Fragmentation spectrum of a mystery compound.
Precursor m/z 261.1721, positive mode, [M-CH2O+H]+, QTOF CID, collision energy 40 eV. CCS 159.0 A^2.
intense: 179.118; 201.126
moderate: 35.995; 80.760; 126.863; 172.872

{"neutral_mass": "290.1743", "formula": "C15H22N4O2", "smiles": "C1(CNCc2cnc(C)o2)CCCOC1c1nccn1C"}
